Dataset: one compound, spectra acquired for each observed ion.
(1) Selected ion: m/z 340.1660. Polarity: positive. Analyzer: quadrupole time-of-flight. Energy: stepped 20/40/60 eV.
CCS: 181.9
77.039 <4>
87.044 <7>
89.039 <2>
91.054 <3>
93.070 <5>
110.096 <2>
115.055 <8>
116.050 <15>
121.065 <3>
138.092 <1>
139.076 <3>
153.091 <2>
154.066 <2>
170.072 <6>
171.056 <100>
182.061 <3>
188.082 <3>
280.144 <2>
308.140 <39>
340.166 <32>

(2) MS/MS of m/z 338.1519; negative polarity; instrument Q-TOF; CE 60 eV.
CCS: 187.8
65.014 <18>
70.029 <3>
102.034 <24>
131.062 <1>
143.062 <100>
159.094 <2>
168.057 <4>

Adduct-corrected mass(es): 339.1587 from 340.1660 as [M+H]+, 339.1592 from 338.1519 as [M-H]-.
Assigned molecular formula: C19H21N3O3. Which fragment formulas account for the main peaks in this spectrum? from the [M+H]+ precursor, 308.140 C18H18N3O2+; 171.056 C10H7N2O+; 170.072 C10H8N3+; 116.050 C8H6N+; 87.044 C4H7O2+. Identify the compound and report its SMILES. COC(=O)C1CC2CC1CC2NC(=O)c1cc(-c2ccccc2)[nH]n1.
